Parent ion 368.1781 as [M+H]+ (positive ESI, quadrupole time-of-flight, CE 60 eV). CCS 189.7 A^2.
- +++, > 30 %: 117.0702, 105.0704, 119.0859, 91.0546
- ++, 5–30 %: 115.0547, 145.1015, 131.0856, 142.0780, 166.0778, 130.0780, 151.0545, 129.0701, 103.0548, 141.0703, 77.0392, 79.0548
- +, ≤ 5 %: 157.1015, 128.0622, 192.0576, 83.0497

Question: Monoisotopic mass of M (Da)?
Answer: 367.1696
Question: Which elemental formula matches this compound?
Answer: C21H22FN3O2
Question: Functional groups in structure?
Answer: amide; benzene ring; imidazole; aryl fluoride
Question: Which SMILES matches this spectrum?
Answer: c1cc2c(cc1F)nc(NC(=O)C1(c3ccc(C)cc3)CCOCC1)n2C
Question: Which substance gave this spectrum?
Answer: N-(5-fluoro-1-methyl-1H-1,3-benzodiazol-2-yl)-4-(4-methylphenyl)oxane-4-carboxamide
